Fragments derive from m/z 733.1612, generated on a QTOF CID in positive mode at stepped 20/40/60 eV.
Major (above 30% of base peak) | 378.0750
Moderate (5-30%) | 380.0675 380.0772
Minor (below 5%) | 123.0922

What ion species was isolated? [2M+Na]+. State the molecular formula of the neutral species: C16H19Cl2N3O2. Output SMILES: c1cc(Cl)c(N2CCC(C(=O)N3CCCC(N)C3)C2=O)cc1Cl.
